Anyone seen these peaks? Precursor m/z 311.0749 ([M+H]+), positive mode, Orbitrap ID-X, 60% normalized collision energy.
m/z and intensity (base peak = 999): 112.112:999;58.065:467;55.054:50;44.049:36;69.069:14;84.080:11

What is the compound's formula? C14H19BrN2O
Q: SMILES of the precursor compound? O=C(CN1CCCCCC1)Nc1ccc(Br)cc1
